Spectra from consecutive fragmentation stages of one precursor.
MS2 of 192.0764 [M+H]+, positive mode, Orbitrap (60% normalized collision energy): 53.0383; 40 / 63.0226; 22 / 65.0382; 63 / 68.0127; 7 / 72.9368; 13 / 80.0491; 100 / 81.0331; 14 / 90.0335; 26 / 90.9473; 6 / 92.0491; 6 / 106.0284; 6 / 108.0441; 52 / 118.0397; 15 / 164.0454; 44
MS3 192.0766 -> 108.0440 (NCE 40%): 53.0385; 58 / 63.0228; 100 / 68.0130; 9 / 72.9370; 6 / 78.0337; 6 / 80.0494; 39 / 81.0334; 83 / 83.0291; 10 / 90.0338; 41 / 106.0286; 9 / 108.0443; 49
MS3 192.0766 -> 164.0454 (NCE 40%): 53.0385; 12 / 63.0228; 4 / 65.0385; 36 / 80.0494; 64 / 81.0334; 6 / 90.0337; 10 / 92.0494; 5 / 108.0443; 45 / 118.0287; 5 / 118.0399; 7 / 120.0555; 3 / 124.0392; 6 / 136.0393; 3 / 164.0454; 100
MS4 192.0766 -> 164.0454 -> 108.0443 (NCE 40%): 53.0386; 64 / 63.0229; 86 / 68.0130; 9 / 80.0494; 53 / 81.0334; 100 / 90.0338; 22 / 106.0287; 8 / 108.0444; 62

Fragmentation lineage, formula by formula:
C9H10N3O2+ -(C2H4)-> C7H6N3O2+ -(CN2O)-> C6H6NO+
formula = C9H9N3O2
smiles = CCn1nnc2cc(C(=O)O)ccc21
